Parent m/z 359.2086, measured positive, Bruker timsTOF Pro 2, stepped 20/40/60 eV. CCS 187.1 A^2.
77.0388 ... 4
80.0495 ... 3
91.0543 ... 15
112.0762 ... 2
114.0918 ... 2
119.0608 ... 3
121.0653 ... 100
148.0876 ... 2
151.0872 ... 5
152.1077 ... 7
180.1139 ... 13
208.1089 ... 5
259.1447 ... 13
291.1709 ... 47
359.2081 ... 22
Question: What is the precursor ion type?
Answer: [M+H]+
Question: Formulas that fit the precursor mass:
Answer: C19H26N4O3 (+2.3 ppm), C19H34O2S2 (+3.6 ppm), C10H31N8O2PS (-4.2 ppm), C14H32FN2O5P (-5.5 ppm), C14H24F2N8O (-7.8 ppm); 44 CHNOPSFCl formulas within 10 ppm
Question: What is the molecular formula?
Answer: C19H26N4O3
Question: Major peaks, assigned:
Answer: 291.1709 C16H23N2O3+; 259.1447 C15H19N2O2+; 180.1139 C9H14N3O+; 121.0653 C8H9O+; 91.0543 C7H7+
Question: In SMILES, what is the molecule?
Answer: COc1cccc(CN(C)C(=O)CN2CC(OC)CC2c2ncc[nH]2)c1
